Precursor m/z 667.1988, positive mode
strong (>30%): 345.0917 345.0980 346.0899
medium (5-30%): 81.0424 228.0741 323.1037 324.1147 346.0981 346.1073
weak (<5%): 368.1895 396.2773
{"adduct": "[2M+Na]+", "formula": "C15H13F3N4O", "rdbe": "10", "name": "N-[(1H-imidazol-2-yl)methyl]-1-methyl-5-(trifluoromethyl)-1H-indole-2-carboxamide", "smiles": "Cn1c(C(=O)NCc2ncc[nH]2)cc2cc(C(F)(F)F)ccc21", "instrument": "Bruker timsTOF Pro 2", "collision_energy": "stepped 20/40/60 eV", "ccs": "243.2"}
